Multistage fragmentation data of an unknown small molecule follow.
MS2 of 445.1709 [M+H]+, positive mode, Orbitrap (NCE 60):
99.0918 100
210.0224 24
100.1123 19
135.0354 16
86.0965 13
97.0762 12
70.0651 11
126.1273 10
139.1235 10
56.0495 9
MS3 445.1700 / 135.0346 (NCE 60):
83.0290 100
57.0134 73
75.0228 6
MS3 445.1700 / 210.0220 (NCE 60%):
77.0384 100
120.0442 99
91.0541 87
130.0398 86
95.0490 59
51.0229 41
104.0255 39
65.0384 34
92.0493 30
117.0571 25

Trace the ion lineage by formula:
C22H26FN4O3S+, minus C15H22N2O3S gives C7H4FN2+
{"formula": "C22H25FN4O3S", "smiles": "c1(-c2ccc(F)cc2)noc(-c2ccccc2S(=O)(=O)N2CCN(CCCC)CC2)n1", "name": "1-BUTYL-4-{2-[3-(4-FLUOROPHENYL)-1,2,4-OXADIAZOL-5-YL]BENZENESULFONYL}PIPERAZINE"}
